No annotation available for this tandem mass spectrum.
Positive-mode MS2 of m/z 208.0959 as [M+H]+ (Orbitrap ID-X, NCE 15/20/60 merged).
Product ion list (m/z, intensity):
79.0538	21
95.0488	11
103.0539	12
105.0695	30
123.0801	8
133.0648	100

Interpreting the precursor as [M+H]+ gives M = 208.0959 - 1.0073, i.e. 207.0886 Da.
Of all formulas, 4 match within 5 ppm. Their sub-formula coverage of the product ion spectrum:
C6H14ClN5O -0.3 ppm, 55%
C5H14N5O2P +0.5 ppm, 100%
C9H15F2NS -3.4 ppm, 12%
C11H13NO3 -4.4 ppm, 100%
Coverage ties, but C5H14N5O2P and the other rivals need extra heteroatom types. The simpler C11H13NO3 is right (-4.4 ppm; RDBE 6).
Interpreting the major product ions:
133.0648 C9H9O+, loss of glycine (C2H5NO2)
105.0695 C8H9+, loss of C3H5NO3
103.0539 C8H7+, loss of C3H7NO3
Fragment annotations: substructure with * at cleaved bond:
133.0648 *C(=O)c1cc(C)cc(C)c1
105.0695 *c1cc(C)cc(C)c1
103.0539 *c1cc(C)cc(C)c1
Annotation: Cc1cc(C)cc(C(=O)NCC(=O)O)c1, C11H13NO3
